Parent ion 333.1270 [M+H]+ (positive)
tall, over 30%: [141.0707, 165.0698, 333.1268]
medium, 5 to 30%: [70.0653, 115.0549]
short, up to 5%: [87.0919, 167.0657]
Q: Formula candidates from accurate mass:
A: C17H20N2O3S (+0.8 ppm), C14H27ClF2S2 (-4.1 ppm), C13H26ClFO4S (-8.2 ppm), C13H16N8OS (+8.9 ppm); 71 CHNOPSFCl formulas within 10 ppm
Q: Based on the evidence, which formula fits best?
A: C17H20N2O3S
Q: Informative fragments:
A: 70.0653 = pyrrolinium (proline/pyrrolidine immonium)
Q: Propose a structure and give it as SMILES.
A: CS(=O)(=O)NC1CCN(C(=O)Cc2cccc3ccccc23)C1
Q: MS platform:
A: Bruker timsTOF Pro 2
Q: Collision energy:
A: stepped 20/40/60 eV
Q: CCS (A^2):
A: 174.9
